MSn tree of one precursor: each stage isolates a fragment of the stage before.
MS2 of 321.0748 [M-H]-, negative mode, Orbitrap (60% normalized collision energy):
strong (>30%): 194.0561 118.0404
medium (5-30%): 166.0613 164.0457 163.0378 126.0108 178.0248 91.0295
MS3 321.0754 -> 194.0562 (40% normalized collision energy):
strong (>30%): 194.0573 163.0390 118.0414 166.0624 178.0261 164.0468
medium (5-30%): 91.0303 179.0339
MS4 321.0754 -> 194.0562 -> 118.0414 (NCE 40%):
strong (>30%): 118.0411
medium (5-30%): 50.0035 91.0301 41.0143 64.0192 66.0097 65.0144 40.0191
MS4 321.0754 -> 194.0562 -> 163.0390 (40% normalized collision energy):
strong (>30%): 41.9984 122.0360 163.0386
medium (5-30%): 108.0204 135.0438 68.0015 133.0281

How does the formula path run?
C14H14ClN4O3- -(C6H6ClN)-> C8H8N3O3- -(C2H4O3)-> C6H4N3-
C14H14ClN4O3- -(C6H6ClN)-> C8H8N3O3- -(CH3O)-> C7H5N3O2-
Formula: C14H15ClN4O3
Smiles: COCc1cc(=O)n(CC(=O)Nc2ccc(Cl)cc2)c(N)n1
Name: 2-[2-AMINO-4-(METHOXYMETHYL)-6-OXO-1,6-DIHYDROPYRIMIDIN-1-YL]-N-(4-CHLOROPHENYL)ACETAMIDE
